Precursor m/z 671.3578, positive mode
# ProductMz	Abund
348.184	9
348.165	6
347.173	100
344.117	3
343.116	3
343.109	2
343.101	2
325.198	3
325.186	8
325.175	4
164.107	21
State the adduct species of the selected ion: [2M+Na]+
Which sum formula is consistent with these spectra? C20H24N2O2
Assign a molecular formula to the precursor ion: C40H48N4NaO4+
List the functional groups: amide, aniline nitrogen, benzene ring
Connectivity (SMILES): CCOc1ccccc1NC(C)C(=O)N1CCc2ccccc2C1
Instrument: Bruker timsTOF Pro 2
Energy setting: 20/40/60 eV combined
Collision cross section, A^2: 255.6
